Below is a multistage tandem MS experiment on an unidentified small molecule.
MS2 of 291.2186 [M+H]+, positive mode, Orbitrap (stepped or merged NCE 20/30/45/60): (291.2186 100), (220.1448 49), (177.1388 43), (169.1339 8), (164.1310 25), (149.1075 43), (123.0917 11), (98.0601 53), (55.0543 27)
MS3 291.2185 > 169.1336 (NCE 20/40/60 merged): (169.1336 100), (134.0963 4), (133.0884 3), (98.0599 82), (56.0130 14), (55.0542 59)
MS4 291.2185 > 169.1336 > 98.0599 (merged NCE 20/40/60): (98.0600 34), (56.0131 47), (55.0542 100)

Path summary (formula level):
C16H27N4O+ -(C7H10N2)-> C9H17N2O+ -(C4H9N)-> C5H8NO+
FORMULA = C16H26N4O
SMILES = CN(C)c1ccc(C(C)(C)CNC(=O)N2CCCC2)cn1
